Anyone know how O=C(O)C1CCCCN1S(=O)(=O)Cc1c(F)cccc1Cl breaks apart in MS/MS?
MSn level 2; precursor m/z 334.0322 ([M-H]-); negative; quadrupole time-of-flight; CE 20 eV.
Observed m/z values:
mz | 128.071 | 143.007 | 206.969 | 250.064 | 290.043 | 334.033
height | 33 | 86 | 39 | 4 | 6 | 100
assignment | C6H10NO2- | C7H5ClF- | C7H5ClFO2S- | - | C12H14ClFNO2S- | C13H14ClFNO4S-
Collision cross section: 170.6
